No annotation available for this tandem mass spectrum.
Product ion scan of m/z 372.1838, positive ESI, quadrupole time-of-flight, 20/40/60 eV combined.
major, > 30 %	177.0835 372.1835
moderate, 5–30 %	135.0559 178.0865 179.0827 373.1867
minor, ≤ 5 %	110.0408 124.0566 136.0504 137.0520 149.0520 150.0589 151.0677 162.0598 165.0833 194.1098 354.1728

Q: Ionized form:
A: [M+H]+
Q: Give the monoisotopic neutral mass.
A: 371.1758
Q: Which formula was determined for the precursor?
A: C19H23FN5O2+
Q: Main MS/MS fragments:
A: 179.0827 C9H11N2O2+; 177.0835 C10H10FN2+; 165.0833 C9H10FN2+
Q: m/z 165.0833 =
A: C9H10FN2+
Q: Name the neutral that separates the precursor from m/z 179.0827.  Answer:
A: C10H12FN3
Q: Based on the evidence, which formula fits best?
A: C19H22FN5O2
Q: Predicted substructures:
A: amide; benzene ring; imidazole; pyrazole; aryl fluoride
Q: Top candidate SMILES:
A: CC1Cc2c(C(=O)NCCc3nc4ccc(F)cc4n3C)n[nH]c2C(C)O1
